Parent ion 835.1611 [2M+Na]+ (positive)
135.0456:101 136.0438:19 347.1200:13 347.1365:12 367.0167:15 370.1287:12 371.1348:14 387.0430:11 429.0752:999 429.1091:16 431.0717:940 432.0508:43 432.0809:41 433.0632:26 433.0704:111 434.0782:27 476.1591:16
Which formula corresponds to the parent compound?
C20H20Cl2N2O3
Which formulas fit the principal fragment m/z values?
135.0456 C8H7O2+
Canonical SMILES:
COc1ccccc1C(=O)N1CCCN(C(=O)c2cc(Cl)cc(Cl)c2)CC1
MS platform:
Bruker timsTOF Pro 2
Energy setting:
60 eV
CCS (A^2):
276.1
